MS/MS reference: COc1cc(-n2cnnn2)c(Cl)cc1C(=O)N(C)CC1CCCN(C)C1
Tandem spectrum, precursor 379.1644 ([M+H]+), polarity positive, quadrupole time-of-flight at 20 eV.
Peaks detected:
[112.113,5] [C7H14N+];
[143.155,20] [C8H19N2+];
[209.012,100];
[211.027,2];
[351.159,76]
CCS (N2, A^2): 194.6
